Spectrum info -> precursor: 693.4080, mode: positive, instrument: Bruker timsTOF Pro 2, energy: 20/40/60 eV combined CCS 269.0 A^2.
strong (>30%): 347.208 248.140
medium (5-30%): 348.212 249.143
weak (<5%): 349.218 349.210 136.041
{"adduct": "[2M+H]+", "formula": "C18H26N4O3", "fragments": "347.208 C18H27N4O3+; 248.140 C13H18N3O2+", "smiles": "Cc1cc(C(=O)N2CCN(C(C)C(=O)N3CCCC3)CC2)cc(O)n1"}
